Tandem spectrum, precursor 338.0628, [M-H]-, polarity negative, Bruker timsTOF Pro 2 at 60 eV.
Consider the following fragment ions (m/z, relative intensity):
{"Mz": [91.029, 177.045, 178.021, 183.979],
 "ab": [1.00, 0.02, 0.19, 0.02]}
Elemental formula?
C14H12ClF2N5O
Can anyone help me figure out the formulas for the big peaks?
91.029 C5H3N2-
Title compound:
N-(7-chloro-1-methyl-1H-1,3-benzodiazol-2-yl)-1-(2,2-difluoroethyl)-1H-pyrazole-3-carboxamide
Which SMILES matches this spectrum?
Cn1c(NC(=O)c2ccn(CC(F)F)n2)nc2cccc(Cl)c21
